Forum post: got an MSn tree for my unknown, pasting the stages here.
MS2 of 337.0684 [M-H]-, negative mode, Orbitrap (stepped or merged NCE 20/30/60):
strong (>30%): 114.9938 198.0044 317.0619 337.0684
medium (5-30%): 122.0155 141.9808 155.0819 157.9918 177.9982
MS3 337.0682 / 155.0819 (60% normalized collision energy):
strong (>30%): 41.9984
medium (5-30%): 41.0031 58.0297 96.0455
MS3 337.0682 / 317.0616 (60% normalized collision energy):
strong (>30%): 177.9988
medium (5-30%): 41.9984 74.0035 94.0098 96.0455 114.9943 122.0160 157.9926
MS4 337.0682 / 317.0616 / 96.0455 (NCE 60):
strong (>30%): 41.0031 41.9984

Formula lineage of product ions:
C12H13ClF3N4O2-, minus C5H2ClF3N2 gives C7H11N2O2-
C12H13ClF3N4O2-, minus FH gives C12H12ClF2N4O2-, minus C7H6ClF2N3O gives C5H6NO-
formula: C12H14ClF3N4O2
smiles: O=C(CC1CCCC(=O)N1)Nc1nn(CC(F)(F)F)cc1Cl
